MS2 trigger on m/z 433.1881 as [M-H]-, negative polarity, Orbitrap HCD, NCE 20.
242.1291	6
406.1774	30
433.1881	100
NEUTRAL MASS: 434.1954
CANDIDATE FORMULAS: C24H26N4O4 (-0.1 ppm), C20H31FO9 (+0.4 ppm), C24H32ClFN2S (-1.2 ppm), C14H27FN10O3S (-4.3 ppm), C15H33Cl2FN6O3 (-4.9 ppm); 80 CHNOPSFCl formulas within 5 ppm
FORMULA: C24H26N4O4
FRAGMENTS: 406.1774 C23H24N3O4-; 242.1291 C14H16N3O-
NEUTRAL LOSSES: CHN (hydrogen cyanide) to 406.1774
SMILES: COC(=O)c1ccc(C(=O)NCc2nn(CCN3CCCC3)c(=O)c3ccccc23)cc1
